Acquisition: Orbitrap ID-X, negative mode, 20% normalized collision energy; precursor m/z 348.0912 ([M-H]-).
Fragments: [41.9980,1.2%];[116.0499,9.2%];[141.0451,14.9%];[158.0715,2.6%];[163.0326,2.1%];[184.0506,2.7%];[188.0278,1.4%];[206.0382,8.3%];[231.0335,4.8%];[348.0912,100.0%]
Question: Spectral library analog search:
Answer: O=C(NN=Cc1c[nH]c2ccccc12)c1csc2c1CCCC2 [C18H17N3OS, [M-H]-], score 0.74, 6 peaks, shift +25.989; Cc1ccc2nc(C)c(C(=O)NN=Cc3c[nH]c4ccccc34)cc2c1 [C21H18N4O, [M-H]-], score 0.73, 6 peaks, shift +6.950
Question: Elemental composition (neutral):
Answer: C18H15N5OS
Question: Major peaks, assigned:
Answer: 231.0335 C10H7N4OS-; 206.0382 C9H8N3OS-; 141.0451 C9H5N2-; 116.0499 C8H6N-
Question: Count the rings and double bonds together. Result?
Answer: 14
Question: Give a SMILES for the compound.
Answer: c12ccccc1[nH]cc2C=NNC(=O)c1cc(-c2ccc(C)s2)[nH]n1
